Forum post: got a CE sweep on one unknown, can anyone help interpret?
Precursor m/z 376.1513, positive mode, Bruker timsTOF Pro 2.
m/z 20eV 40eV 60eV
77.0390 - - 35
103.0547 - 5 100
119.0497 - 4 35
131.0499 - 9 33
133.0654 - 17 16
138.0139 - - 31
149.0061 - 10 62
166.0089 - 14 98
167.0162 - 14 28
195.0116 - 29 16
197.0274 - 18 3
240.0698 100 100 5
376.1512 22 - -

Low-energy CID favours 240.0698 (C11H14NO3S+), whereas high-energy CID favours 103.0547 (C8H7+).
Question: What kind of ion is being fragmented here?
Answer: [M+H]+
Question: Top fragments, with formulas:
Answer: 240.0698 C11H14NO3S+, 197.0274 C9H9O3S+, 195.0116 C9H7O3S+, 149.0061 C8H5OS+, 103.0547 C8H7+, 77.0390 C6H5+
Question: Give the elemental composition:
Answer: C16H23F2N3O3S
Question: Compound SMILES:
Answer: Cc1cc(C(=O)N2CCNCC2C(F)F)cc(S(=O)(=O)N(C)C)c1C
